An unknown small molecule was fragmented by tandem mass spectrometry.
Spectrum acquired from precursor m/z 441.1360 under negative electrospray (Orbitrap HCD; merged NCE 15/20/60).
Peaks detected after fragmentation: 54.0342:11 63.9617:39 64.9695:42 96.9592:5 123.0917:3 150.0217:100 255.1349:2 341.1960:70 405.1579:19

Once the [M+Cl]- adduct is accounted for, M = 441.1360 - 34.9694 = 406.1666 Da.
Mass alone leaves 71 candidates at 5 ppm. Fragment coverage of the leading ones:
C13H27N8O3PS +0.4 ppm, 98%
C14H26F4N4O3S +1.0 ppm, 98%
C12H23FN10O3S +1.6 ppm, 98%
C19H26N4O4S -2.2 ppm, 100%
C19H26N4O4S accounts for m/z 96.9592 as HO4S-, something the runner-up C13H27N8O3PS cannot do.
Final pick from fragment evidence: C19H26N4O4S, at -2.2 ppm, RDBE 9.
Key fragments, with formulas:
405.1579 C19H25N4O4S-, loss of hydrogen chloride (ClH)
96.9592 HO4S-, loss of C19H25ClN4
64.9695 HO2S-, loss of C19H25ClN4O2
63.9617 O2S-, loss of C19H26ClN4O2
54.0342 C3H4N-, loss of C16H22ClN3O4S
Which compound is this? 1-methyl-N-{4-[(4-morpholinylsulfonyl)methyl]phenyl}-3-propyl-1H-pyrazole-5-carboxamide, C19H26N4O4S, SMILES CCCc1cc(C(=O)Nc2ccc(CS(=O)(=O)N3CCOCC3)cc2)n(C)n1.
